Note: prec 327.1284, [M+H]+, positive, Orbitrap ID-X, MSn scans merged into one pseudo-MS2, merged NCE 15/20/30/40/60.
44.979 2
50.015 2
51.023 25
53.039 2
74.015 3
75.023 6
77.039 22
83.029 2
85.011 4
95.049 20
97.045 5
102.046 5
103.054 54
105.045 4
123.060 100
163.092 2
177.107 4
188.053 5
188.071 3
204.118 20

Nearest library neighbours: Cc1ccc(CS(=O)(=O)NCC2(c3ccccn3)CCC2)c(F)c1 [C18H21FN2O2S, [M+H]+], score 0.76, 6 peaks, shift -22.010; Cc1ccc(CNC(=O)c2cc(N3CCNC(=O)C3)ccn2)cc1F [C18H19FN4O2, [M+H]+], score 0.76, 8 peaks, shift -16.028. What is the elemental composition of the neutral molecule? C14H19FN4O2S. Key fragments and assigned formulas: 123.060 C8H8F+, 103.054 C8H7+, 77.039 C6H5+. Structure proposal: Cc1cc(F)ccc1Cn1cc(C(C)(C)NS(C)(=O)=O)nn1.
